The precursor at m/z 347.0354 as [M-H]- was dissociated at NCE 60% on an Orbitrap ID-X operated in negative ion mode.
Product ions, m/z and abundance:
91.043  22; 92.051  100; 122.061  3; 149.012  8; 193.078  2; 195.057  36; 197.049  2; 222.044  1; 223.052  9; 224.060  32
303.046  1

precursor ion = C15H11N2O6S-
fragments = 92.051 C6H6N-; 91.043 C6H5N-
formula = C15H12N2O6S
rdbe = 11
smiles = Cn1c(=O)oc2cc(S(=O)(=O)Nc3ccccc3C(=O)O)ccc21
